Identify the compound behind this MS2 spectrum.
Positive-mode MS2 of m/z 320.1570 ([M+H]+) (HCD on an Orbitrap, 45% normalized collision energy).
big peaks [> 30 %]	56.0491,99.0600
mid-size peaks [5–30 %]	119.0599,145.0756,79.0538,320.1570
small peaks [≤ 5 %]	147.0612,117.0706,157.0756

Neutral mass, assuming [M+H]+: 320.1570 - 1.0073 = 319.1497 Da.
Candidate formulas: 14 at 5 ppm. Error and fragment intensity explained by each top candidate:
C17H19F2N3O +0.3 ppm, 100%
C14H20F3N3O2 -3.3 ppm, 94%
C20H18FN3 +3.9 ppm, 97%
On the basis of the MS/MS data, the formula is C17H19F2N3O (+0.3 ppm; 9 rings and double bonds).
Can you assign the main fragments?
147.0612 C7H9F2O+, loss of C10H11N3
145.0756 C9H9N2+, loss of C8H11F2NO
119.0599 C7H7N2+, loss of C10H13F2NO
99.0600 C6H8F+, loss of C11H12FN3O
79.0538 C6H7+, loss of C11H13F2N3O
56.0491 C3H6N+, loss of C14H14F2N2O
Interpreted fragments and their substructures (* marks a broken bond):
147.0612 *C(=O)C1CCC(F)(F)CC1
119.0599 *n1cnc2ccccc21
56.0491 *C1CN(*)C1
Conclusion: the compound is N1(C(=O)C2CCC(F)(F)CC2)CC(n2cnc3ccccc32)C1, formula C17H19F2N3O.
